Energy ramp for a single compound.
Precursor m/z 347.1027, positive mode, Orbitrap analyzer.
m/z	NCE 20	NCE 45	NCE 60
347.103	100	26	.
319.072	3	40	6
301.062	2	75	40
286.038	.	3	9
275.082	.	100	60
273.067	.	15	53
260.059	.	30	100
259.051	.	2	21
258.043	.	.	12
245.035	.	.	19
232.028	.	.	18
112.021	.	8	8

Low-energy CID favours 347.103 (C15H18F3N2O2S+), whereas high-energy CID favours 260.059 (C11H11F3N2S+).
adduct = [M+H]+
formula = C15H17F3N2O2S
smiles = CCOC(=O)c1sc2nc(C(C)(C)C)cc(C(F)(F)F)c2c1N
